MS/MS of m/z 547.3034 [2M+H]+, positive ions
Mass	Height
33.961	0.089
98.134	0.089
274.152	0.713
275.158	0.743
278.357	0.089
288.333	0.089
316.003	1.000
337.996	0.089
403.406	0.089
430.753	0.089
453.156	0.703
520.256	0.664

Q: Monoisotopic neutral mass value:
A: 273.1477
Q: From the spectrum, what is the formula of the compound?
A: C15H19N3O2
Q: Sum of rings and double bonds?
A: 8
Q: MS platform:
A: Bruker timsTOF Pro 2
Q: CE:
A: 20 eV
Q: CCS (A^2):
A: 230.9
